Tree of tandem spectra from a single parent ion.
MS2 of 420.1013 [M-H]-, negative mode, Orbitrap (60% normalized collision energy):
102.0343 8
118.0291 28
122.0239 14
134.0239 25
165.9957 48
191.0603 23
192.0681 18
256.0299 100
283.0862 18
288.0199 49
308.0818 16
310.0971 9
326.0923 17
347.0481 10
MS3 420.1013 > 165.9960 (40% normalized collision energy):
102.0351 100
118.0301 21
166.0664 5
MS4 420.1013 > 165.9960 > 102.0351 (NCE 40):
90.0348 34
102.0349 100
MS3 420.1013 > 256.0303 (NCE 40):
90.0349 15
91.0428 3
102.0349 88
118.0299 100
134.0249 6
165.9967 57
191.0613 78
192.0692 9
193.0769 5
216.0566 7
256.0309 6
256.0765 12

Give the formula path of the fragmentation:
C22H18N3O4S- -(C15H14N2O2)-> C7H4NO2S- -(O2S)-> C7H4N-
C22H18N3O4S- -(C9H10NO2)-> C13H8N2O2S-
FORMULA	C22H19N3O4S
SMILES	CCOc1ccccc1NC(=O)c1cccc(NS(=O)(=O)c2ccc(C#N)cc2)c1
